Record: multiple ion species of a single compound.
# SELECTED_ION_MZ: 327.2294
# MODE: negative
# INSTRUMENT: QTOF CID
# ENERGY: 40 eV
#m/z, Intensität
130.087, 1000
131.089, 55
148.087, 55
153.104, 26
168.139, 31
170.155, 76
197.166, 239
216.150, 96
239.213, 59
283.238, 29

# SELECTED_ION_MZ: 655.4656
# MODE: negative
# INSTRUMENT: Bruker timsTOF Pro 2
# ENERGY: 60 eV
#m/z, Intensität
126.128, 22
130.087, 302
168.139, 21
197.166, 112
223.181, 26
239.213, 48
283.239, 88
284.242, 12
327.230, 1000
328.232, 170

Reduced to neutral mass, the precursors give 328.2367 from 327.2294 as [M-H]-; 328.2364 from 655.4656 as [2M-H]-.
formula	C17H32N2O4
fragments	from the [2M-H]- precursor, 327.230 C17H31N2O4-, 283.239 C16H31N2O2-, 239.213 C14H27N2O-, 197.166 C11H21N2O-, 130.087 C6H12NO2-
smiles	CC1CN(C(C(=O)NC(CC(C)C)C(=O)O)C(C)C)CC(C)O1
name	(2R)-2-[2-(2,6-dimethylmorpholin-4-yl)-3-methylbutanamido]-4-methylpentanoic acid
